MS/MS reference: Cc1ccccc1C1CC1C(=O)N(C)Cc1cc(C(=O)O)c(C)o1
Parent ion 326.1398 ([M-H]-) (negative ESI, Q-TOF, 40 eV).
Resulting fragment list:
124.0767/100.0 [C7H10NO-]
228.1034/51.1
188.1087/22.6 [C12H14NO-]
213.0795/18.4
131.0867/10.6 [C10H11-]
124.0406/10.4 [C6H6NO2-]
157.0666/9.6 [C11H9O-]
108.0451/8.9 [C6H6NO-]
282.1508/6.7 [C18H20NO2-]
210.0925/6.1
216.1029/6.0
212.0725/5.7
